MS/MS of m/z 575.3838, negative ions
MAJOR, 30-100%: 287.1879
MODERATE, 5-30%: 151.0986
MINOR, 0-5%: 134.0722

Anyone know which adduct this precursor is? [2M-H]-
Neutral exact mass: 288.1950
Chemical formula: C16H24N4O
Deduce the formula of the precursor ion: C32H47N8O2-
Main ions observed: 287.1879 C16H23N4O-, 151.0986 C7H11N4-
Translate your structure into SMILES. O=C(C1CCC2CC2CC1)N1CCC(c2nnc[nH]2)CC1
Instrument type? Bruker timsTOF Pro 2
Collision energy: 20/40/60 eV combined
Collision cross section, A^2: 255.3
